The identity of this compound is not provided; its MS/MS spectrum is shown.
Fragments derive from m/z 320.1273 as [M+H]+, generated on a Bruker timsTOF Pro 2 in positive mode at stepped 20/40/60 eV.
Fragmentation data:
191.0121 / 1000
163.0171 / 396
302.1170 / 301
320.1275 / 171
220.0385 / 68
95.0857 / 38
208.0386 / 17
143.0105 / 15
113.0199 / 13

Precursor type [M+H]+; M(neutral) = 320.1273 - 1.0073 = 319.1200 Da.
Accurate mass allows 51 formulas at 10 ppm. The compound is C15H17F4NO2 (+1.5 ppm, 6 rings plus double bonds).
Subformula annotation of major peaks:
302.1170 C15H16F4NO+, loss of water (H2O)
220.0385 C9H6F4NO+, loss of C6H12O
191.0121 C8H3F4O+, loss of C7H15NO
163.0171 C7H3F4+, loss of C8H15NO2
95.0857 C7H11+, loss of C8H7F4NO2
Candidate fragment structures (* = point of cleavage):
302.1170 *C(C)C1CCN(C(=O)c2cccc(C(F)(F)F)c2F)CC1
191.0121 *C(=O)c1cccc(C(F)(F)F)c1F
163.0171 *c1cccc(C(F)(F)F)c1F
Solution: 1-{1-[2-fluoro-3-(trifluoromethyl)benzoyl]piperidin-4-yl}ethan-1-ol (C15H17F4NO2), SMILES FC(F)(F)c1cccc(C(=O)N2CCC(C(C)O)CC2)c1F.
